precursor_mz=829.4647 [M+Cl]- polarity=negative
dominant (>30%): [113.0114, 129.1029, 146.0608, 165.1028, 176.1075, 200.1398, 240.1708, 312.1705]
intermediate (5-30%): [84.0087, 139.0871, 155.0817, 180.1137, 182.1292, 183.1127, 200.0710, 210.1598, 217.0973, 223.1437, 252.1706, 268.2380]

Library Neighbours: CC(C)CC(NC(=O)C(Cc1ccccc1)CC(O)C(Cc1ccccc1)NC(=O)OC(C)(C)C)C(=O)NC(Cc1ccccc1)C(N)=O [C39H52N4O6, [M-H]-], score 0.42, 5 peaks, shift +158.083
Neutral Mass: 794.4942
Formula: C43H66N6O8
Precursor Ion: C43H66ClN6O8-
Fragments: 240.1708 C12H22N3O2-, 176.1075 C11H14NO-, 165.1028 C9H13N2O-, 146.0608 C9H8NO-, 129.1029 C6H13N2O-
Smiles: COC(=O)C(CO)NC(=O)C(CCCCN(CC)CC)NC(=O)C(CC(C)C)NC(=O)C(C)NC(=O)C(Cc1ccccc1)NC(=O)c1ccc(C(C)(C)C)cc1
Instrument: Orbitrap ID-X
Collision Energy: NCE 60%
